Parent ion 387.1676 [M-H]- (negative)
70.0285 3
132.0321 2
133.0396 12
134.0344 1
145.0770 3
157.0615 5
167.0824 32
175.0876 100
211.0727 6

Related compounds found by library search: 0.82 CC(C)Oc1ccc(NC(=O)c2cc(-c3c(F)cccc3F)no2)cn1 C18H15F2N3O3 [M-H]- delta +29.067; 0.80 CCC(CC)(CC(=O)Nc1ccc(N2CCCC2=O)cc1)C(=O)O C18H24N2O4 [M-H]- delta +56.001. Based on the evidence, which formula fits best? C19H24N4O5. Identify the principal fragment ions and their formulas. 211.0727 C9H11N2O4-; 175.0876 C10H11N2O-; 167.0824 C8H11N2O2-; 157.0615 C6H9N2O3-; 133.0396 C7H5N2O-. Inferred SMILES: CCCn1c(=O)n(CCC(=O)N2CCNC(=O)C2CC(=O)O)c2ccccc21. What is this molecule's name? 2-{3-oxo-1-[3-(2-oxo-3-propyl-2,3-dihydro-1H-1,3-benzodiazol-1-yl)propanoyl]piperazin-2-yl}acetic acid. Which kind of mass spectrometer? Bruker timsTOF Pro 2. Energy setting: 40 eV. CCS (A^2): 203.1.
